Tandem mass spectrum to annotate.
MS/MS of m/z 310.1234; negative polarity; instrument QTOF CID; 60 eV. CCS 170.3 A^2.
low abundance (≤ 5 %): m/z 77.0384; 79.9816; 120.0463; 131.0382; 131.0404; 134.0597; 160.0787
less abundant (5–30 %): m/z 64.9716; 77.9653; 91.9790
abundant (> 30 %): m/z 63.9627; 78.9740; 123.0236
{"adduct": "[M-H]-", "formula": "C14H21N3O3S", "smiles": "CN(C)S(=O)(=O)NC1CCCN(C(=O)c2ccccc2)C1", "name": "[(1-benzoylpiperidin-3-yl)sulfamoyl]dimethylamine"}
